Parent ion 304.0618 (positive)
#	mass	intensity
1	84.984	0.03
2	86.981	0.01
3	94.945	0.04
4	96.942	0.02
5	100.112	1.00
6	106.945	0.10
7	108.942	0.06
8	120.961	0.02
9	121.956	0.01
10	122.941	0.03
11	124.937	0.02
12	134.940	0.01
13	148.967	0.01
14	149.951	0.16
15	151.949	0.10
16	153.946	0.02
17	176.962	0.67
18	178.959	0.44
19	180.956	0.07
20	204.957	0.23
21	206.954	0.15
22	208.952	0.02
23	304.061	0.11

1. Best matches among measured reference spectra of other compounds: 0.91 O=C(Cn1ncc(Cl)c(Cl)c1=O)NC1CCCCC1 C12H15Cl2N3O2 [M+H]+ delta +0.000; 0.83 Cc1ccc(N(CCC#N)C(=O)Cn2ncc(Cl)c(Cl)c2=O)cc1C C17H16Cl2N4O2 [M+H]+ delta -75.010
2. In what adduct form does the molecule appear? [M+H]+
3. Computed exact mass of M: 303.0541
4. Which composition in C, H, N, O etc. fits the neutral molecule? C12H15Cl2N3O2
5. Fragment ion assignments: 204.957 C6H3Cl2N2O2+; 176.962 C5H3Cl2N2O+; 100.112 C6H14N+
6. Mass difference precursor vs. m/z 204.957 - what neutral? C6H13N
7. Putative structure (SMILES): O=C(Cn1ncc(Cl)c(Cl)c1=O)N1CCCCCC1
8. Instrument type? Bruker timsTOF Pro 2
9. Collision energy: 20/40/60 eV combined
10. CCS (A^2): 162.4
